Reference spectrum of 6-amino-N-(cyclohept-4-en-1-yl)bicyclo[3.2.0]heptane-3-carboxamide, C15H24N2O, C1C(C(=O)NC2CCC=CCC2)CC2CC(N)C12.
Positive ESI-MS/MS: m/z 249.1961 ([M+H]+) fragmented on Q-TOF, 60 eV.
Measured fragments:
65.0394,0.13 [C5H5+] 67.0546,0.37 [C5H7+] 77.0397,1.00 [C6H5+] 79.0552,0.30 [C6H7+] 80.0624,0.23 [C6H8+] 91.0551,0.75 [C7H7+] 93.0703,0.36 [C7H9+] 95.0860,0.41 [C7H11+]
